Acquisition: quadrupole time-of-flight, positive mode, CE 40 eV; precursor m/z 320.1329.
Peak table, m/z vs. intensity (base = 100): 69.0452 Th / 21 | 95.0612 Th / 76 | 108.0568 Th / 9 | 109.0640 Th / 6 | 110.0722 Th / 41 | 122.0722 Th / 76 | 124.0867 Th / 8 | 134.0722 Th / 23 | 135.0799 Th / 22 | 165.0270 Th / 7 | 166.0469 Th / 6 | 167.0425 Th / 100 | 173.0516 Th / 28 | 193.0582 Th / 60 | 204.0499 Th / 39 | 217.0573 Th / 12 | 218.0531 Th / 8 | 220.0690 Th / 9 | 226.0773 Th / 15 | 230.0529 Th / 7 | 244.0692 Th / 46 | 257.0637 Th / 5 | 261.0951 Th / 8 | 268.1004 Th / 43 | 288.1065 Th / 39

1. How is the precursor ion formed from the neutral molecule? [M+H]+
2. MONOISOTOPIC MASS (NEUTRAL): 319.1245
3. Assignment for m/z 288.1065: C14H12F2N5+
4. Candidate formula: C15H15F2N5O
5. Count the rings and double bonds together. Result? 10
6. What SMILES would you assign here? c1(C#N)cc(F)c(NC2CCc3nc(COC)nn3C2)c(F)c1
